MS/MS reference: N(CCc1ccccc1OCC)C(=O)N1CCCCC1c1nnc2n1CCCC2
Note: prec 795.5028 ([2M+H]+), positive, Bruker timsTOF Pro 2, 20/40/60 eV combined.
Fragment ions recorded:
dominant (>30%) | 398.256, 207.162
intermediate (5-30%) | 124.088
minor (<5%) | 84.081
